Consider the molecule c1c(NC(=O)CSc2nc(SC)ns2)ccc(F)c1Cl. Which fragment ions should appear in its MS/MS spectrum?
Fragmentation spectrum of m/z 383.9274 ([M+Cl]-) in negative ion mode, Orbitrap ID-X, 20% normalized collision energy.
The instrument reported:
162.9456 14
273.9671 100
347.9496 78 C11H8ClFN3OS3-
